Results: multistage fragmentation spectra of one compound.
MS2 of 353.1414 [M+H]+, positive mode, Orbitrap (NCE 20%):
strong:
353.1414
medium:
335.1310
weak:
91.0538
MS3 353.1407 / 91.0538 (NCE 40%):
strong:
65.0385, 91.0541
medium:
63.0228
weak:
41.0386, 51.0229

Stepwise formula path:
C21H22ClN2O+, minus C14H15ClN2O gives C7H7+
FORMULA	C21H21ClN2O
SMILES	OC1(c2cc3ccccc3nc2Cl)CCN(Cc2ccccc2)CC1
